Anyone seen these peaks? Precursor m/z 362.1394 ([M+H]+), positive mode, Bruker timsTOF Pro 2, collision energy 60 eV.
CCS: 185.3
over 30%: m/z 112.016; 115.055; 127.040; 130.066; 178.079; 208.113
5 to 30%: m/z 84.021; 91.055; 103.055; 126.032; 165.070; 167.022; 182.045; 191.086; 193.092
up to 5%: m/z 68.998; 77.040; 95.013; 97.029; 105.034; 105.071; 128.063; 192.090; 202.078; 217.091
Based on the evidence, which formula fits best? C22H19NO4. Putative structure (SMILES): COc1coc(C(=O)N2CCc3ccccc3C2c2ccccc2)cc1=O.
